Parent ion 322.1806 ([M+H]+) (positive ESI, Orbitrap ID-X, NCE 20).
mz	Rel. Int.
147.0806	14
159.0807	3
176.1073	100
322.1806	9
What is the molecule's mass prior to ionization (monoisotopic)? 321.1729. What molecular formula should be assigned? C21H23NO2. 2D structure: c1ccccc1CCCC(=O)NCCCc1cc2ccccc2o1.
